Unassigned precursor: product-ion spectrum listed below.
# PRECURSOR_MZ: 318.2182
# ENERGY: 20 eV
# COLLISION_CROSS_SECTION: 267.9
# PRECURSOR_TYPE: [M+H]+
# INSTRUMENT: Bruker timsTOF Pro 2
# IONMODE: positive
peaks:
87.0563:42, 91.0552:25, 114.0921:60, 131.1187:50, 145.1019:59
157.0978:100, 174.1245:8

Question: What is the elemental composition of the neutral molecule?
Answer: C18H27N3O2
Question: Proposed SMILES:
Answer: CC(C)C(=O)NCCNC(=O)NC(c1ccccc1)C1CCC1
